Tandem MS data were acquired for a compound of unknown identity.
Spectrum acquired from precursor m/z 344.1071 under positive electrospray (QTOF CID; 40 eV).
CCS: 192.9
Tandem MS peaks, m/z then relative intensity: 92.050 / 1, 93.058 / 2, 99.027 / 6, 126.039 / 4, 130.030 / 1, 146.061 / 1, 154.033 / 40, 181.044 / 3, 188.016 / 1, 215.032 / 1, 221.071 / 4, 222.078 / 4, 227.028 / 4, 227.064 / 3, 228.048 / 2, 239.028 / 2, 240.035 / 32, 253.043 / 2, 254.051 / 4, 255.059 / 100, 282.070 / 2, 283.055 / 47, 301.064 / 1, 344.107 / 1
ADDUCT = [M+H]+
NEUTRAL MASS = 343.0991
PRECURSOR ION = C17H18N3O3S+
FRAGMENTS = 283.055 C15H11N2O2S+, 255.059 C14H11N2OS+, 254.051 C14H10N2OS+, 240.035 C13H8N2OS+, 227.028 C12H7N2OS+
FORMULA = C17H17N3O3S
RDBE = 11
GROUPS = amide; alcohol; benzene ring; thiophene; pyrimidine
SMILES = CCc1cc2c(Oc3cccc(C(=O)NCCO)c3)ncnc2s1
